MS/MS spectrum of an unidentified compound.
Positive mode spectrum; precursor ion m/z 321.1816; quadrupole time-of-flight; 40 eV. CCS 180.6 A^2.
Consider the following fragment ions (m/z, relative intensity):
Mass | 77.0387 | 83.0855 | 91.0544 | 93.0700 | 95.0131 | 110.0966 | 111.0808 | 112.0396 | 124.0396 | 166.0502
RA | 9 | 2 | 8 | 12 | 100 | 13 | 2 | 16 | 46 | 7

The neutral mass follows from [M+H]+ as 321.1816 - 1.0073 = 320.1743 Da.
At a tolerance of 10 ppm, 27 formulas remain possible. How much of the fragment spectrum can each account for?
C10H24N8O2S +0.1 ppm, 97%
C17H24N2O4 +2.2 ppm, 100%
C11H25N6O3P +5.5 ppm, 97%
The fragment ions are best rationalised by C17H24N2O4 (delta +2.2 ppm, RDBE 7).
Fragment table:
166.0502 C8H8NO3+, loss of C9H17NO
124.0396 C6H6NO2+, loss of C11H19NO2
112.0396 C5H6NO2+, loss of C12H19NO2
110.0966 C7H12N+, loss of C10H13NO4
95.0131 C5H3O2+, loss of C12H22N2O2
93.0700 C7H9+, loss of C10H16N2O4
91.0544 C7H7+, loss of C10H18N2O4
77.0387 C6H5+, loss of C11H20N2O4
Likely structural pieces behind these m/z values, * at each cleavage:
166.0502 *C(=O)CCNC(=O)c1ccco1
124.0396 *CNC(=O)c1ccco1
112.0396 *NC(=O)c1ccco1
110.0966 *NC1CC(*)C12CCC2
Solution: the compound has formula C17H24N2O4 and SMILES CCOC1CC(NC(=O)CCNC(=O)c2ccco2)C12CCC2.
Isomers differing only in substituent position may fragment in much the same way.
